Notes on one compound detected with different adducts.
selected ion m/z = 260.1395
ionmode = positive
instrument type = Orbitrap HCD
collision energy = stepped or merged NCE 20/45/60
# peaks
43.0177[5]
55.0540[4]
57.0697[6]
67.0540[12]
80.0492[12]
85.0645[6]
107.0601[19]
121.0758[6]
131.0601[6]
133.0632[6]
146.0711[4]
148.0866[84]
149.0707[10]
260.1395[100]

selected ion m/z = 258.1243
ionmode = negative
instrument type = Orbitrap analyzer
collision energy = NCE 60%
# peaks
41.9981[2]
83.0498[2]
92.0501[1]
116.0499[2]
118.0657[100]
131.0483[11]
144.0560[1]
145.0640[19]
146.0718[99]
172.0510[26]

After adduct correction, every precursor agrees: 259.1322 from 260.1395 as [M+H]+; 259.1316 from 258.1243 as [M-H]-.
{"formula": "C14H17N3O2", "fragments": "from the [M-H]- precursor, 172.0510 C9H6N3O-; 146.0718 C8H8N3-; 145.0640 C8H7N3-; 131.0483 C7H5N3-", "smiles": "Cc1[nH]nc2cc(NC(=O)C3CCOCC3)ccc12"}
